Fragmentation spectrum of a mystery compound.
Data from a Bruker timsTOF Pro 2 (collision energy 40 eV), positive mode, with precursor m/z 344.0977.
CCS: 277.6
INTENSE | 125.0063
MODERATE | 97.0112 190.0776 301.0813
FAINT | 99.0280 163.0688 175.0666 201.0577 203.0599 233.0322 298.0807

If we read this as [M+H]+, the neutral should be 344.0977 - 1.0073 = 343.0904 Da.
Of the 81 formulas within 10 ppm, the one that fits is C16H14FN5OS (+0.3 ppm, RDBE 12).
My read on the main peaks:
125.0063 C6H5OS+, loss of C10H10FN5
97.0112 C5H5S+, loss of C11H10FN5O
Bond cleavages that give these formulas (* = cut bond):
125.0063 *C(=O)c1ccc(C)s1
97.0112 *c1ccc(C)s1
Correct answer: Cc1ccc(C(=O)Nc2cc(-n3nnnc3C3CC3)ccc2F)s1 with formula C16H14FN5OS
Closely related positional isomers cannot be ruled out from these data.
